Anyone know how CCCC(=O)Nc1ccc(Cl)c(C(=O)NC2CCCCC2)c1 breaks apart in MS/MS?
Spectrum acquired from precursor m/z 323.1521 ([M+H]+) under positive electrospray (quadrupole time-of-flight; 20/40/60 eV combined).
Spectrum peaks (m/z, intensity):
93.0574	10	C6H7N+
98.9997	5
126.0108	19	C6H5ClN+
128.0263	8	C6H7ClN+
154.0059	12	C7H5ClNO+
196.0527	7	C10H11ClNO+
224.0479	100	C11H11ClNO2+
241.0745	27	C11H14ClN2O2+
323.1527	59	C17H24ClN2O2+
CCS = 181.5
